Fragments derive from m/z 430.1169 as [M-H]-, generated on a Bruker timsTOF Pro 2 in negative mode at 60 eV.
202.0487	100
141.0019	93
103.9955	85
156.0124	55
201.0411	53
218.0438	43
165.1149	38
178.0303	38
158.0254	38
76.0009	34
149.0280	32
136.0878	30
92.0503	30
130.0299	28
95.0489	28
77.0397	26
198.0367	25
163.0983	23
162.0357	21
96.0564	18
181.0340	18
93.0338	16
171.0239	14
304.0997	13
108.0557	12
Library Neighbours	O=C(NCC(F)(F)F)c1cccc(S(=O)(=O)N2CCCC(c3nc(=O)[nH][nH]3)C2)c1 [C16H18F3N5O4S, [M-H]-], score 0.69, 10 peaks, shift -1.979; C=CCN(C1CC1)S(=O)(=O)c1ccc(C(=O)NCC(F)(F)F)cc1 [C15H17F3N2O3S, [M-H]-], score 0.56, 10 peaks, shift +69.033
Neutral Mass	431.1239
Candidate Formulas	C17H20F3N5O3S (+0.7 ppm), C18H21F3N3O4P (+4.6 ppm), C20H27Cl2NO5 (-5.7 ppm); 224 CHNOPSFCl formulas within 10 ppm
Formula	C17H20F3N5O3S
Precursor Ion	C17H19F3N5O3S-
Smiles	Cc1nc(C2CCCN(S(=O)(=O)c3ccc(C(=O)NCC(F)(F)F)cc3)C2)n[nH]1
